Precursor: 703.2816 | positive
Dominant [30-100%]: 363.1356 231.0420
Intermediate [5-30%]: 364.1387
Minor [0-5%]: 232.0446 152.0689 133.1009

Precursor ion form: [2M+Na]+
Which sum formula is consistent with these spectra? C16H24N2O4S
SMILES: Cc1cccc(C(C)(C)NS(=O)(=O)N2CCC(C(=O)O)CC2)c1
Record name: 1-{[2-(3-methylphenyl)propan-2-yl]sulfamoyl}piperidine-4-carboxylic acid
Instrument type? Bruker timsTOF Pro 2
CE: 40 eV
Collision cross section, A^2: 251.0
